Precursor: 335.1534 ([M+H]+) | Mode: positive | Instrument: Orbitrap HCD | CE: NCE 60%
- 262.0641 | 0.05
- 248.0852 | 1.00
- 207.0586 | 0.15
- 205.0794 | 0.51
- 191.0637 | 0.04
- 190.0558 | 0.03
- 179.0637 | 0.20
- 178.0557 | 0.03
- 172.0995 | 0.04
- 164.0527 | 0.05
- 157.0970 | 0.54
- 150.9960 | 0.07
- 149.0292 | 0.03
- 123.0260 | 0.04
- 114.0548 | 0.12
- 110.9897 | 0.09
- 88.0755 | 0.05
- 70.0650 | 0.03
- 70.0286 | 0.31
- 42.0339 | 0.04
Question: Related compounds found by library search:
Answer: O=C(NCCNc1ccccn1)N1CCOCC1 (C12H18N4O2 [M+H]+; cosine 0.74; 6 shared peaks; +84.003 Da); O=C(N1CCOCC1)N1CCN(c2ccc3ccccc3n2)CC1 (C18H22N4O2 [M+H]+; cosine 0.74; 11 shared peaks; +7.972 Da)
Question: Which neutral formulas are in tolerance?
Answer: C16H22N4O2S (-0.7 ppm), C11H23ClN8S (+1.9 ppm), C11H25F2N2O5P (-2.4 ppm); 26 CHNOPSFCl formulas within 5 ppm
Question: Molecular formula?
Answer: C16H22N4O2S
Question: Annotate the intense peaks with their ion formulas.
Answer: 248.0852 C12H14N3OS+, 205.0794 C11H13N2S+, 191.0637 C10H11N2S+, 179.0637 C9H11N2S+, 157.0970 C7H13N2O2+, 114.0548 C5H8NO2+, 88.0755 C4H10NO+, 70.0286 C3H4NO+
Question: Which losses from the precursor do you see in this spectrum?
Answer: C4H9NO (morpholine) to 248.0852
Question: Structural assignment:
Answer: Cc1nn(CCNC(=O)N2CCOCC2)c(C)c1-c1ccsc1
